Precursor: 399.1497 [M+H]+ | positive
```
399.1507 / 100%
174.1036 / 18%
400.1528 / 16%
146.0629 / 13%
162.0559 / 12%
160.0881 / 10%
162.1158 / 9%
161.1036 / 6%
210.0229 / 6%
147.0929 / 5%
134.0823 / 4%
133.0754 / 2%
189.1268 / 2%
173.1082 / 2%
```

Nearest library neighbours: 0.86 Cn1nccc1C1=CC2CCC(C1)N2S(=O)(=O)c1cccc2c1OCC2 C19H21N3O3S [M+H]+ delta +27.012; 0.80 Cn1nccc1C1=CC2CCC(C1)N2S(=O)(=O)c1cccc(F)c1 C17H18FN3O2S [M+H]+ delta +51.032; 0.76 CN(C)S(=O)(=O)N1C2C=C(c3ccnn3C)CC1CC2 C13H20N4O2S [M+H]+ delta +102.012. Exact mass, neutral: 398.1413. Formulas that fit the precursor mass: C20H22N4O3S (+2.9 ppm), C11H26Cl2F2N6O3 (+3.2 ppm), C15H28ClF4O3P (+5.9 ppm), C18H27ClF3O2P (+8.8 ppm); 146 CHNOPSFCl formulas within 10 ppm. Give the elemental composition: C20H22N4O3S. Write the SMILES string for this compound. CN1C(=O)Cc2cc(S(=O)(=O)N3C4C=C(c5ccnn5C)CC3CC4)ccc21. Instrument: Bruker timsTOF Pro 2. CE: stepped 20/40/60 eV. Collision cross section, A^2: 201.6.
